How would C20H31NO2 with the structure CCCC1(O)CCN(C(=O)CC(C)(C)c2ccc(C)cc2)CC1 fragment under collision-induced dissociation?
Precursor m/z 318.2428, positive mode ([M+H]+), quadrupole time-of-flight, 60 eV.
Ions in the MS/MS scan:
77.0395 (7), 79.0549 (7), 84.0815 (4), 91.0549 (5), 93.0704 (11), 103.0549 (4), 105.0704 (100), 133.1021 (28)
